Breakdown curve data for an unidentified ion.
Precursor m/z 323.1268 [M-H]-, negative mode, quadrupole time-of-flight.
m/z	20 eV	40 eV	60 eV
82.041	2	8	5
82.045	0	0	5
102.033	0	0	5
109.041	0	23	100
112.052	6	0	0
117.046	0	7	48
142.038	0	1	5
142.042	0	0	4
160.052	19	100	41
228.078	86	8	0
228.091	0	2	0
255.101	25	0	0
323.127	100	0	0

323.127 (C16H15N6O2-) is most intense at low collision energy but is overtaken by 109.041 (C5H5N2O-) at high collision energy.
- Fragment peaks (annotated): 255.101 C12H11N6O-; 228.078 C12H10N3O2-; 160.052 C8H6N3O-; 117.046 C7H5N2-; 109.041 C5H5N2O-
- What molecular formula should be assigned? C16H16N6O2
- Which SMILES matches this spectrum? Cc1nc(CNC(=O)c2cccc(-c3noc(C4CC4)n3)c2)n[nH]1
